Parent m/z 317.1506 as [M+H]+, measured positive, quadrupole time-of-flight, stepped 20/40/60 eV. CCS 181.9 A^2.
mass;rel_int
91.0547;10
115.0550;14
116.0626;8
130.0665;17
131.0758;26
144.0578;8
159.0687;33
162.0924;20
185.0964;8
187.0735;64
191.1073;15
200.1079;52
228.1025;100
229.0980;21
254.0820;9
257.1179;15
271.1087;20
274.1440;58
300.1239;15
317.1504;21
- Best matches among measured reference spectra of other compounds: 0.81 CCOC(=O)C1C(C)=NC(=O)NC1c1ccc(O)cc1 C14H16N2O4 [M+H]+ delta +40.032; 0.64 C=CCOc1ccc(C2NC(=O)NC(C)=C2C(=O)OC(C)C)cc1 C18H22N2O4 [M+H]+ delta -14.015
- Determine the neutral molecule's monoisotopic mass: 316.1423
- Predicted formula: C17H20N2O4
- Losses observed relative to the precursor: CHNO (isocyanic acid) to 274.1440
- Inferred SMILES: C=CCOc1ccc(C2NC(=O)NC(C)=C2C(=O)OCC)cc1
